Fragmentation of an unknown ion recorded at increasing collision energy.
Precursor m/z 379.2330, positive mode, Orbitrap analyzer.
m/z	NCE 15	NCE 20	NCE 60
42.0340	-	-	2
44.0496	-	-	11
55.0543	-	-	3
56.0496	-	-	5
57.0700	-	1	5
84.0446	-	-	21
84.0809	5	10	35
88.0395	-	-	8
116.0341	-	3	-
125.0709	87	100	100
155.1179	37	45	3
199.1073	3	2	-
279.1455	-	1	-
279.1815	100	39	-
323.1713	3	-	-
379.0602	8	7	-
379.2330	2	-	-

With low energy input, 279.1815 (C14H23N4O2+) is the prominent product ion; with high energy input, 125.0709 (C6H9N2O+) is.
Adduct	[M+H]+
Formula	C19H30N4O4
Smiles	C1CN(C(=O)C(C)NC(=O)OC(C)(C)C)CCC1Oc1cc(C)nc(C)n1
